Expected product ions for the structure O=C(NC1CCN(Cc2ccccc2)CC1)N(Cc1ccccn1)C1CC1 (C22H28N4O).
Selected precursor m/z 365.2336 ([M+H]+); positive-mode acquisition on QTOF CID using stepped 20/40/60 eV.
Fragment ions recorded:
(217.1341; 100), (91.0547; 97), (149.1079; 80), (92.0498; 23), (365.2321; 13), (93.0577; 11), (132.0821; 6), (117.0576; 4), (125.0718; 2), (94.0651; 2)
CCS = 186.4
